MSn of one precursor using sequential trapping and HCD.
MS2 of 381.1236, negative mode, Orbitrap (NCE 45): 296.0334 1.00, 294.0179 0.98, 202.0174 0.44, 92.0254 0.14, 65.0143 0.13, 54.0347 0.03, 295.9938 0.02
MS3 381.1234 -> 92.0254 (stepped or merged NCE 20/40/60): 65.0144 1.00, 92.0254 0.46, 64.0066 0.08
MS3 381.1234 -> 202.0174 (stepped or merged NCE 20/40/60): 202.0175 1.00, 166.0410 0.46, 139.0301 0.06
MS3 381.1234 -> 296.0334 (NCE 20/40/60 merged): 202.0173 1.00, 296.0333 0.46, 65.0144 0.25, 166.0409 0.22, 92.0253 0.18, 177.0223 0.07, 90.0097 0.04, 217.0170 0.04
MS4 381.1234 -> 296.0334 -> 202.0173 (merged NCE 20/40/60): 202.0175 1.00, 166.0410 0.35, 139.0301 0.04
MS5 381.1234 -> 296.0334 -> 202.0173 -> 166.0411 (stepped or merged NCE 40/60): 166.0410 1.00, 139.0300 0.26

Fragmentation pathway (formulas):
C19H18ClN6O- -(C15H16ClN3O)-> C4H2N3-
C19H18ClN6O- -(C5H11N)-> C14H7ClN5O-
PRECURSOR_TYPE: [M-H]-. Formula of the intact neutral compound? C19H19ClN6O. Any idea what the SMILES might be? CC(CN(C)C)Oc1nc(Nc2cc3cccc(Cl)c3cn2)cnc1C#N.
